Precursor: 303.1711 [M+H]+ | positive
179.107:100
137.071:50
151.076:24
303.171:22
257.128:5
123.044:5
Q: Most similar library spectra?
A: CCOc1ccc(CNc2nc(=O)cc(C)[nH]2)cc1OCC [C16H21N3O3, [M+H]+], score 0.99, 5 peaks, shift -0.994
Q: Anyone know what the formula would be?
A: C17H22N2O3
Q: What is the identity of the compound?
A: (2-{[(3,4-diethoxyphenyl)methyl]amino}pyridin-4-yl)methanol
Q: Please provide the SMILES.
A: CCOc1ccc(CNc2cc(CO)ccn2)cc1OCC
Q: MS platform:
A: Bruker timsTOF Pro 2
Q: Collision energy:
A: 20 eV
Q: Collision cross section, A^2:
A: 178.0
